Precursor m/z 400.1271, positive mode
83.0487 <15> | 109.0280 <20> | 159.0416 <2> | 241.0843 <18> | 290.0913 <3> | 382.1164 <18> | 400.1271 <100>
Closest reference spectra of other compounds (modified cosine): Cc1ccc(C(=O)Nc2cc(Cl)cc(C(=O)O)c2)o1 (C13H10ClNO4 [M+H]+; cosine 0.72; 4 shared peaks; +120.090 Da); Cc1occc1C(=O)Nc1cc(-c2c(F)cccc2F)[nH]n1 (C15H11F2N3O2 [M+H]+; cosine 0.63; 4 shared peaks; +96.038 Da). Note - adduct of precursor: [M+H]+. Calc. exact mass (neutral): 399.1195. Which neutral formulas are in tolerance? C21H16F3N3O2 (+0.9 ppm), C16H17ClF3N7 (+3.1 ppm), C11H22F5N5OS2 (+3.1 ppm), C24H15F2N3O (+3.8 ppm); 77 CHNOPSFCl formulas within 5 ppm. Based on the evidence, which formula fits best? C21H16F3N3O2. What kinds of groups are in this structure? amide, benzene ring, furan, pyrazole, trifluoromethyl. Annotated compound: NP-G2-044. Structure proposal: Cc1occc1C(=O)Nc1nn(Cc2ccc(C(F)(F)F)cc2)c2ccccc12. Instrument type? Orbitrap ID-X. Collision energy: NCE 20.
